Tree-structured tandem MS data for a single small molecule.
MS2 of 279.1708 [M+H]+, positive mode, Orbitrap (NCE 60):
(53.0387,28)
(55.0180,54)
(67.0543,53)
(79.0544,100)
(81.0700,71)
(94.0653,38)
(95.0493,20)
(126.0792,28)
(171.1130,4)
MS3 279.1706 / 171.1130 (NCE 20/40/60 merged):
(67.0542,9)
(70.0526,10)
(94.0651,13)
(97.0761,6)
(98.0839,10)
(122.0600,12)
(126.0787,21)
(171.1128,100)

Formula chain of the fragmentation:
C15H23N2O3+, minus C7H8O gives C8H15N2O2+
1. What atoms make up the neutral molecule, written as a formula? C15H22N2O3
2. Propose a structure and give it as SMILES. O1CCC(COC)(c2noc(C3CC3C3CC3)n2)CC1
